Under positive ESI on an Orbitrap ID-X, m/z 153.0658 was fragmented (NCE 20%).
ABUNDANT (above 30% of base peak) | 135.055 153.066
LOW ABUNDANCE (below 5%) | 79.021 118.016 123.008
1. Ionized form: [M+H]+
2. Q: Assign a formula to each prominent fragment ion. 135.055 C7H7N2O+
3. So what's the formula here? C7H8N2O2
4. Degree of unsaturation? 5
5. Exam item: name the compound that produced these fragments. 5,6-dihydro-4H-pyrrolo[1,2-b]pyrazole-2-carboxylic acid
6. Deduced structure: O=C(O)c1cc2n(n1)CCC2
